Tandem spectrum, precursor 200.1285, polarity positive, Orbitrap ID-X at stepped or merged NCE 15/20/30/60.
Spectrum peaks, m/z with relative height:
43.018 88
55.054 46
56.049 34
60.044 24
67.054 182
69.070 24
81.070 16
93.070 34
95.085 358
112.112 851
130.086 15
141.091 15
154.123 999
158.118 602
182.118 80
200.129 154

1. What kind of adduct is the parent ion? [M+H]+
2. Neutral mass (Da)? 199.1208
3. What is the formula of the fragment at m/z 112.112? C7H14N+
4. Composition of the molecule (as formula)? C10H17NO3
5. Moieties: carboxylic acid, amide
6. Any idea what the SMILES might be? CC(=O)NC1(C(=O)O)CCCCCC1
